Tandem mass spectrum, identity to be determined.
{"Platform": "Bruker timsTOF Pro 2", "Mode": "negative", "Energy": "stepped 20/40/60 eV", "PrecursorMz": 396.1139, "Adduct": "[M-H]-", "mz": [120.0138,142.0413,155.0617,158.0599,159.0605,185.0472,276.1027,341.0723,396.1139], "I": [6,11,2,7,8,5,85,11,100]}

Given [M-H]-, one obtains M = 396.1139 + 1.0073 = 397.1212 Da.
Of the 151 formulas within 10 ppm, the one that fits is C19H19N5O3S (+0.8 ppm, RDBE 13).
What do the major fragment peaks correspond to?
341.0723 C16H13N4O3S-, loss of C3H5N
185.0472 C9H5N4O-, loss of C10H13NO2S
142.0413 C8H4N3-, loss of C11H14N2O3S
120.0138 C3H6NO2S-, loss of C16H12N4O
Portions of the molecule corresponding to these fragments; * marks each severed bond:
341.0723 *S(=O)(=O)c1ccc(C)c(C(=O)Nc2ccn(-c3ccncc3)n2)c1
185.0472 *C(=O)Nc1ccn(-c2ccncc2)n1
142.0413 *c1ccn(-c2ccncc2)n1
120.0138 *S(=O)(=O)NC1CC1
Answer: C19H19N5O3S, Cc1ccc(S(=O)(=O)NC2CC2)cc1C(=O)Nc1ccn(-c2ccncc2)n1
